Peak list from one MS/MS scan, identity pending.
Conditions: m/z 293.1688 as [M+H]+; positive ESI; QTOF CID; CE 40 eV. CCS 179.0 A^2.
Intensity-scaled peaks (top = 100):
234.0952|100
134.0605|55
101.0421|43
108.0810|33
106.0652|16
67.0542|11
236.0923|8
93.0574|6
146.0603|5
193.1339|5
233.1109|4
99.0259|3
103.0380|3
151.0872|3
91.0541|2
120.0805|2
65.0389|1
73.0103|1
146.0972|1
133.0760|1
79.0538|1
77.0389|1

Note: [M+H]+ assumed; M = 293.1688 - 1.0073 = 292.1615 Da.
My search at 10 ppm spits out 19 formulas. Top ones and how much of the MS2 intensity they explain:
C16H24N2OS +2.0 ppm, 94%
C9H21FN8S +7.3 ppm, 41%
C16H21FN2O2 +9.6 ppm, 45%
C16H21FN2O2 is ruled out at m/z 101.0421, a fragment that C16H24N2OS explains as C5H9S+.
Note: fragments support C16H24N2OS best. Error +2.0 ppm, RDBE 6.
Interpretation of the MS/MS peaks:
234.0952 C13H16NOS+, loss of C3H9N
233.1109 C13H17N2S+, loss of C3H8O
193.1339 C11H17N2O+, loss of C5H8S
146.0603 C9H8NO+, loss of C7H17NS
134.0605 C8H8NO+, loss of C8H17NS
108.0810 C7H10N+, loss of C9H15NOS
106.0652 C7H8N+, loss of C9H17NOS
101.0421 C5H9S+, loss of C11H16N2O
67.0542 C5H7+, loss of C11H18N2OS
For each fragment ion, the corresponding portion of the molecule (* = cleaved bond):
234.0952 *C(=O)c1ccc(NC2CCSCC2)cc1C
193.1339 *Nc1ccc(C(=O)NC(C)C)c(C)c1
108.0810 *Nc1ccc(*)c(C)c1
106.0652 *Nc1ccc(*)c(C)c1
In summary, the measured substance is Cc1cc(NC2CCSCC2)ccc1C(=O)NC(C)C, of composition C16H24N2OS.
